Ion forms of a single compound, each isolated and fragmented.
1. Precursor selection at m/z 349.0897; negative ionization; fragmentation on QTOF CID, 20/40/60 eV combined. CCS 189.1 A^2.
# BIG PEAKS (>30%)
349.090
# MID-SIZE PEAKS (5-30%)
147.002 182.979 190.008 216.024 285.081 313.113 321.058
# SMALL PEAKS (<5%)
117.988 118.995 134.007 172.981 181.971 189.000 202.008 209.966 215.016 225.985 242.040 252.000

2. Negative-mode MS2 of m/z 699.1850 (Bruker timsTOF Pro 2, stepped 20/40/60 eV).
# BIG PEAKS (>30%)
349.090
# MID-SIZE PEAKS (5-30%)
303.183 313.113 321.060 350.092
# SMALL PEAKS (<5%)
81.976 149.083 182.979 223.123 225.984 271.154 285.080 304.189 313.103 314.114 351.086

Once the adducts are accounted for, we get 350.0970 from 349.0897 as [M-H]-; 350.0961 from 699.1850 as [2M-H]-.
Formula: C16H19ClN4OS
Fragments: from the [M-H]- precursor, 321.058 C14H14ClN4OS-, 313.113 C16H17N4OS-, 285.081 C14H13N4OS-, 190.008 C8H4N3OS-, 147.002 C7H3N2S-
Smiles: C1(C)CC(NC(=O)c2c[nH]nc2-c2ccc(Cl)s2)CN1C1CC1
